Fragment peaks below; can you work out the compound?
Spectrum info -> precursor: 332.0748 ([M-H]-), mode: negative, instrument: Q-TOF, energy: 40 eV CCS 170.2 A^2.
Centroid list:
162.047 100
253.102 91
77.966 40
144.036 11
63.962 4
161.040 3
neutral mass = 333.0817
precursor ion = C12H18N3O4S2-
fragments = 253.102 C12H17N2O2S-, 162.047 C5H10N2O2S-, 77.966 NO2S-
formula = C12H19N3O4S2
rdbe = 5
groups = sulfonamide, benzene ring, piperidine
smiles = NS(=O)(=O)N1CCC(NS(=O)(=O)Cc2ccccc2)CC1
